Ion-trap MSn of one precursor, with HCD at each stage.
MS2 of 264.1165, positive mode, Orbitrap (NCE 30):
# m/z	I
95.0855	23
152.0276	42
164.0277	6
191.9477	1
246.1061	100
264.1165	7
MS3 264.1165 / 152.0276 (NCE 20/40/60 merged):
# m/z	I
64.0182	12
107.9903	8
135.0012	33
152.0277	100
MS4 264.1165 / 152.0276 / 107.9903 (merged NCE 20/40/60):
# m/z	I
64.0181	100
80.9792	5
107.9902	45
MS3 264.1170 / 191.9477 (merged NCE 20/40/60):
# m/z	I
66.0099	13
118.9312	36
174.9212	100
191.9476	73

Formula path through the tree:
C13H18N3OS+, minus C7H12O gives C6H6N3S+, minus CH4N2 gives C5H2NS+
adduct	[M+H]+
formula	C13H17N3OS
smiles	OC1(CNc2ncnc3sccc23)CCCCC1
